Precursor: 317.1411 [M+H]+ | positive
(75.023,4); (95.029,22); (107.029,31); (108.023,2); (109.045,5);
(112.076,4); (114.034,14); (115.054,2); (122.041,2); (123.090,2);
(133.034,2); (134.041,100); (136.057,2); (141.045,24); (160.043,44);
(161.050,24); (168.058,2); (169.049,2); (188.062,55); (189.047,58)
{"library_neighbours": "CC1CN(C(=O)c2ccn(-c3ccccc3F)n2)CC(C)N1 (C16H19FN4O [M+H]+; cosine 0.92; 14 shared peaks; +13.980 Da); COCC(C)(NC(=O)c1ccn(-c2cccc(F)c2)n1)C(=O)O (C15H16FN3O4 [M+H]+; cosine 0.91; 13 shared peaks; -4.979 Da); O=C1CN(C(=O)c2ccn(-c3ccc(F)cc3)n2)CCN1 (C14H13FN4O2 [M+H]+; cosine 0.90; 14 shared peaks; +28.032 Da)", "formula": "C16H17FN4O2", "fragments": "189.047 C10H6FN2O+, 188.062 C10H7FN3+, 160.043 C9H5FN2+", "smiles": "CC1(C)C(=O)NCCN1C(=O)c1ccn(-c2ccc(F)cc2)n1", "name": "4-[1-(4-fluorophenyl)-1H-pyrazole-3-carbonyl]-3,3-dimethylpiperazin-2-one", "instrument": "Bruker timsTOF Pro 2", "collision_energy": "60 eV", "ccs": "175.5"}
